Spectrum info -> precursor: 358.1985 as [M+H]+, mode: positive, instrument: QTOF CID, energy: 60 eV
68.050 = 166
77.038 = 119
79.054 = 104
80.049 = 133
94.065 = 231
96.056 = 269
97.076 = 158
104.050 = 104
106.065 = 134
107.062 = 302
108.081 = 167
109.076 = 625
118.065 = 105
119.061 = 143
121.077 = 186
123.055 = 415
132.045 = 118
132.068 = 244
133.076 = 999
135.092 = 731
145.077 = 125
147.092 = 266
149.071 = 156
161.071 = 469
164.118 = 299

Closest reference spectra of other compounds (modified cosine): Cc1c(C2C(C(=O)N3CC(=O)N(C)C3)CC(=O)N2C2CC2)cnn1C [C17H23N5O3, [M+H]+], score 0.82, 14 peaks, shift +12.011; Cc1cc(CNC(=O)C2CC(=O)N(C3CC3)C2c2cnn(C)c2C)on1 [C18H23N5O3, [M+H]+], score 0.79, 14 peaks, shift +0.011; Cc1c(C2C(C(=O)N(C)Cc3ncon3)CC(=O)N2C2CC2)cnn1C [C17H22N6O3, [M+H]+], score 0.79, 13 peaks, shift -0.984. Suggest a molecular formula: C17H23N7O2. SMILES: n1cc(C2C(C(=O)NCc3cnnn3C)CC(=O)N2C2CC2)c(C)n1C.
